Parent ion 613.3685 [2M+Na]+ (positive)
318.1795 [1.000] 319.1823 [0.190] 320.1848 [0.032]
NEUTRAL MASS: 295.1896
FORMULA: C15H25N3O3
FRAGMENTS: 318.1795 C15H25N3NaO3+
INSTRUMENT: Bruker timsTOF Pro 2
COLLISION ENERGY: 20 eV
CCS: 243.6
